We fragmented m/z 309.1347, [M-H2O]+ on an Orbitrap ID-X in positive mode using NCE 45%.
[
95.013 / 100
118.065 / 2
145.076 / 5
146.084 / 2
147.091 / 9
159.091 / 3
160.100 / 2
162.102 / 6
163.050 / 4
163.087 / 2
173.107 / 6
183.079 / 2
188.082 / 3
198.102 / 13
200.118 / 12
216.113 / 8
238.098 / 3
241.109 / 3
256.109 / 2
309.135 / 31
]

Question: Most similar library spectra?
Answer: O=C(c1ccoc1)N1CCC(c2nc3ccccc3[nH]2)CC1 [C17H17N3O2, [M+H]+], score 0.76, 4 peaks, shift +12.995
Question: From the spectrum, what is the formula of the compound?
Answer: C19H21NO4
